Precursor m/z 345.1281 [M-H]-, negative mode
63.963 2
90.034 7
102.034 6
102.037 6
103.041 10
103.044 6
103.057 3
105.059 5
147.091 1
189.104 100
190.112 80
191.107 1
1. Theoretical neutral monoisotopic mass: 346.1351
2. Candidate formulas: C18H22N2O3S (+0.8 ppm), C11H28ClN4O2PS (-1.5 ppm), C17H27ClO3S (-4.5 ppm), C13H20F2N6OS (-9.7 ppm); 76 CHNOPSFCl formulas within 10 ppm
3. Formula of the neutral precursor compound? C18H22N2O3S
4. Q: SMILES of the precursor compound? C(c1cccc(NS(=O)(=O)Cc2ccccc2)c1)N1CCOCC1
5. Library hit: N-{3-[(morpholin-4-yl)methyl]phenyl}-1-phenylmethanesulfonamide
6. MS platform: Bruker timsTOF Pro 2
7. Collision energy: 60 eV
8. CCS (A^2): 184.9
